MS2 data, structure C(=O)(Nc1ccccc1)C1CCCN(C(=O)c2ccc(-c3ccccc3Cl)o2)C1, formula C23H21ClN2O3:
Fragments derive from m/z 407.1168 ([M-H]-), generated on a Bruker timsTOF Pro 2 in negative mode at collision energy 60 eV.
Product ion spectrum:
[83.0503] 3 C5H7O-
[92.0512] 100 C6H6N-
[110.0608] 3 C6H8NO-
[135.0011] 17
[177.0108] 11 C10H6ClO-
[203.1176] 7 C12H15N2O-
